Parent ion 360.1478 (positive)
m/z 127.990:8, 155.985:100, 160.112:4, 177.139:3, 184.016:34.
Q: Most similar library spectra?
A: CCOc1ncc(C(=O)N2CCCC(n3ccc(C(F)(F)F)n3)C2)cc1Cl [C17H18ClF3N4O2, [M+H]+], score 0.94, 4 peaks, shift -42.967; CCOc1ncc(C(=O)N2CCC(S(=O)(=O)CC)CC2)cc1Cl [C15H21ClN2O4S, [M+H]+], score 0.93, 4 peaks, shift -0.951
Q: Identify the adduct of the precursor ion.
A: [M+H]+
Q: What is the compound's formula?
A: C19H22ClN3O2
Q: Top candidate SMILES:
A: CCOc1ncc(C(=O)N2CCC(Cc3ccccn3)CC2)cc1Cl
Q: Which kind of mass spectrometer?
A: Bruker timsTOF Pro 2
Q: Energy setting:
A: 40 eV
Q: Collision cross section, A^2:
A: 189.4
